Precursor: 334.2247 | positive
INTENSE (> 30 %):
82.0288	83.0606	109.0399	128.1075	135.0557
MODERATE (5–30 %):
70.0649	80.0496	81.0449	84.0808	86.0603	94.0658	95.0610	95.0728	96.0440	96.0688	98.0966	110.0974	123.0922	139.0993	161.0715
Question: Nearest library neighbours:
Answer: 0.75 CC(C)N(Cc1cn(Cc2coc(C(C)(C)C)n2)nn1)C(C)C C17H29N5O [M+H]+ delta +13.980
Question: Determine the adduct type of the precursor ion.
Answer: [M+H]+
Question: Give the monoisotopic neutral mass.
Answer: 333.2165
Question: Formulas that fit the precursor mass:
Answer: C14H28FN5O3 (-0.6 ppm), C17H27N5O2 (+2.8 ppm), C14H28F5N3 (-8.7 ppm); 12 CHNOPSFCl formulas within 10 ppm
Question: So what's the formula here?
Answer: C17H27N5O2
Question: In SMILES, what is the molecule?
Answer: CC1CN(Cc2cn(Cc3coc(C(C)(C)C)n3)nn2)CC(C)O1
Question: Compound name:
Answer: (2R,6S)-4-({1-[(2-tert-butyl-1,3-oxazol-4-yl)methyl]-1H-1,2,3-triazol-4-yl}methyl)-2,6-dimethylmorpholine
Question: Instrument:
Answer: Bruker timsTOF Pro 2
Question: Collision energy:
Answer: 60 eV
Question: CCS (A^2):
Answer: 191.8
